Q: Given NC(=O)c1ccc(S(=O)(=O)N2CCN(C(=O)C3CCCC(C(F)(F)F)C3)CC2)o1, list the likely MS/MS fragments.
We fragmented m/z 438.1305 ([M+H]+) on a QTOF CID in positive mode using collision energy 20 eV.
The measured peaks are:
{"peaks": [[438.131, 100], [260.070, 73], [151.073, 32], [179.069, 11], [262.069, 5], [131.066, 4]]}
CCS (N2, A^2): 185.3
